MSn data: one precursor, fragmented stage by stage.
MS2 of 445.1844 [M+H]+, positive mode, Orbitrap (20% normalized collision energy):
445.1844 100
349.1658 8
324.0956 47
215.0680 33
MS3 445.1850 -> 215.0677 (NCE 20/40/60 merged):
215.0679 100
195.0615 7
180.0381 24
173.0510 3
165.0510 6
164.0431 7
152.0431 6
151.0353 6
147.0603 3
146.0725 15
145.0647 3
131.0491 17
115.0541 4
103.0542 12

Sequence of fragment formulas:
C23H24F3N4O2+ -(C12H14N4O)-> C11H10F3O+
Formula: C23H23F3N4O2
Smiles: COc1ccc(C2CC(C(F)(F)F)n3ncc(C(=O)NCCc4ccccc4)c3N2)cc1
